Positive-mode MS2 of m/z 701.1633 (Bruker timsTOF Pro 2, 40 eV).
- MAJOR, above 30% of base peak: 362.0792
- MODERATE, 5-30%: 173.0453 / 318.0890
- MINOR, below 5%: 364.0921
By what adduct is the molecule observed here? [2M+Na]+. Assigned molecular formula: C14H17N3O5S.
